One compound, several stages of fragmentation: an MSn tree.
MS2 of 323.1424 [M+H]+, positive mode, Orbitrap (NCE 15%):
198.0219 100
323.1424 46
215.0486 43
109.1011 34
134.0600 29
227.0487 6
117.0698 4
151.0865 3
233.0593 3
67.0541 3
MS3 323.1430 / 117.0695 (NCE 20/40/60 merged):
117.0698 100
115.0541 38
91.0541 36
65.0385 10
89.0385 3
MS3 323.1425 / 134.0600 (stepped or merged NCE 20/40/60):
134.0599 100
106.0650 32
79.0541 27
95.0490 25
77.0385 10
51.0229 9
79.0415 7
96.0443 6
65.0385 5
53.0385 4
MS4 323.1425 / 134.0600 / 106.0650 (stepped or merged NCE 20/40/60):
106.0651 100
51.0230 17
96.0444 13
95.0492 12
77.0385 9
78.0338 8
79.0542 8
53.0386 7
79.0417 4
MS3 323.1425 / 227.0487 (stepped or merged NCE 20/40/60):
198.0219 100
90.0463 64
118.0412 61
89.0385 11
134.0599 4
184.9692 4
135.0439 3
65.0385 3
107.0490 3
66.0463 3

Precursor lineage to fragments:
C16H23N2O3S+, minus C8H15NO2S gives C8H8NO+, minus CO gives C7H8N+
C16H23N2O3S+, minus C7H12 gives C9H11N2O3S+
1. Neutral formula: C16H22N2O3S
2. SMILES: NS(=O)(=O)Cc1cccc(C(=O)NC2CC23CCCCC3)c1
